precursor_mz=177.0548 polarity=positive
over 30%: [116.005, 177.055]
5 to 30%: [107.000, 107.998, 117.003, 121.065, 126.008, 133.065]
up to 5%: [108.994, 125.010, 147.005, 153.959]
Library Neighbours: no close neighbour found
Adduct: [M+H]+
Neutral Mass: 176.0473
Formula: C10H8O3
Smiles: COc1ccc2ccc(=O)oc2c1
Name: 7-Methoxycoumarin
Reported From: Matricaria chamomilla, Bupleurum salicifolium, Tagetes lucida and 27 more
Instrument: Orbitrap ID-X
Collision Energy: NCE 20
